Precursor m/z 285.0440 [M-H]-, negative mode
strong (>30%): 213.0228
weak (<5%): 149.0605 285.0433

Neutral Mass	286.0511
Candidate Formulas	C12H14O6S (+0.6 ppm), C11H4F2N8 (-5.0 ppm), C10H11ClF4N2O (+5.8 ppm), C7H16Cl2N6S (-7.5 ppm); 51 CHNOPSFCl formulas within 10 ppm
Formula	C12H14O6S
Groups	carboxylic acid, sulfone, benzene ring
Smiles	O=C(O)CCS(=O)(=O)c1ccc2c(c1)OCCCO2
Instrument	Bruker timsTOF Pro 2
Collision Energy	20 eV
Ccs	155.0
